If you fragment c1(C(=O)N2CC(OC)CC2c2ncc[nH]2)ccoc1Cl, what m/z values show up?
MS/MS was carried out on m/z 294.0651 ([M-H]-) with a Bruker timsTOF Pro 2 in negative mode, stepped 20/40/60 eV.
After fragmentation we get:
above 30% of base peak: [105.0455 [C6H5N2-], 160.0518 [C8H6N3O-], 182.0728 [C11H8N3-], 262.0391 [C12H9ClN3O2-]]
5-30%: [107.0621 [C6H7N2-], 117.0458 [C7H5N2-], 132.0576 [C7H6N3-], 141.0452, 208.0515 [C12H6N3O-], 226.0631, 258.0885 [C13H12N3O3-]]
below 5%: [128.0499, 146.0615 [C9H8NO-], 156.0557 [C9H6N3-], 199.0505 [C11H7N2O2-], 294.0647 [C13H13ClN3O3-]]
Ion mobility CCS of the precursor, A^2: 164.3
